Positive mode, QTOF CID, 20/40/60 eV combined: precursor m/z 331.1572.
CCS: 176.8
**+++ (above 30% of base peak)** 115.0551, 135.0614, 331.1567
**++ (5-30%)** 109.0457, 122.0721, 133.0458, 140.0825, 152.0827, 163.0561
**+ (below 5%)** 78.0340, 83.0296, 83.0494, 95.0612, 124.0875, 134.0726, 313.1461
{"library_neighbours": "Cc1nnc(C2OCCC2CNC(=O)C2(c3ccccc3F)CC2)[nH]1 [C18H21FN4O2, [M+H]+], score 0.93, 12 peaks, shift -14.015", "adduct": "[M+H]+", "candidate_formulas": "C17H19FN4O2 (+2.2 ppm), C12H22N6O3S (+7.6 ppm), C10H24F2N6S2 (+8.3 ppm), C15H29Cl2FO2 (-8.9 ppm), C15H18F4N4 (+9.6 ppm); 50 CHNOPSFCl formulas within 10 ppm", "formula": "C17H19FN4O2", "fragments": "163.0561 C10H8FO+; 135.0614 C9H8F+; 133.0458 C9H6F+; 109.0457 C7H6F+", "diagnostic_ions": "109.0457 = fluorobenzyl", "smiles": "C1CC1(C(=O)NCC1CCOC1c1ncn[nH]1)c1ccccc1F"}
